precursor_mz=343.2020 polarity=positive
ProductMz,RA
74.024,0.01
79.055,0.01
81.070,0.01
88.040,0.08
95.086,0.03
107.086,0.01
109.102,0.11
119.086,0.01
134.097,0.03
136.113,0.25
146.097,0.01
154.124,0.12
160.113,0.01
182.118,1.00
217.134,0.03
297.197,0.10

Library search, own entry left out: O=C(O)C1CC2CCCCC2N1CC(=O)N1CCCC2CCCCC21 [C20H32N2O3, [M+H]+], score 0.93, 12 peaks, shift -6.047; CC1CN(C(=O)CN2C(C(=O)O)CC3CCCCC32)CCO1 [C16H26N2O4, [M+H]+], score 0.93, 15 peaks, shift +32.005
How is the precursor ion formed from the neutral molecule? [M+H]+
Calc. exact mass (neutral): 342.1943
Formulas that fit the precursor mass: C11H28FN6O3P (+0.8 ppm), C20H26N2O3 (+1.1 ppm), C15H26F4N2O2 (+4.9 ppm), C14H31ClN2O5 (+7.5 ppm); 38 CHNOPSFCl formulas within 10 ppm
Anyone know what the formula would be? C20H26N2O3
Losses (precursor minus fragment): CH2O2 (formic acid (or H2O + CO)) to 297.197
Functional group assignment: carboxylic acid; amide; tertiary amine; benzene ring; pyrrolidine
SMILES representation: CC1Cc2ccccc2N1C(=O)CN1C(C(=O)O)CC2CCCCC21
MS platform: Bruker timsTOF Pro 2
Collision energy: 40 eV
CCS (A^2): 185.2
